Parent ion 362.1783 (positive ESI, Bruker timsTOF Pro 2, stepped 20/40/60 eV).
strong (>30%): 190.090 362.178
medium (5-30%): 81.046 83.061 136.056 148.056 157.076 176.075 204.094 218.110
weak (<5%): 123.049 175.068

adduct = [M+H]+
formula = C21H20FN5
smiles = Cc1nccn1-c1ccc(CNCc2c[nH]nc2-c2ccccc2)cc1F
